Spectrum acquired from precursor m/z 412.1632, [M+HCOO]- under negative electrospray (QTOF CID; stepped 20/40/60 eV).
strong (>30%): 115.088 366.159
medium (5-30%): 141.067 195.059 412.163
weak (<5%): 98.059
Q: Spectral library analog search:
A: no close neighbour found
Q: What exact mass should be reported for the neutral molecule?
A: 367.1663
Q: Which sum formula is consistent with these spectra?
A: C18H26ClN3O3
Q: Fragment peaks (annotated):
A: 366.159 C18H25ClN3O3-; 195.059 C11H12ClO-; 141.067 C6H9N2O2-; 115.088 C5H11N2O-
Q: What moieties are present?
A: amide; urea; benzene ring; aryl chloride
Q: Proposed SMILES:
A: CCNC(=O)C(C)NC(=O)NCC1(c2cccc(Cl)c2)CCOCC1
Q: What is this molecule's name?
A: 2-[({[4-(3-chlorophenyl)oxan-4-yl]methyl}carbamoyl)amino]-N-ethylpropanamide
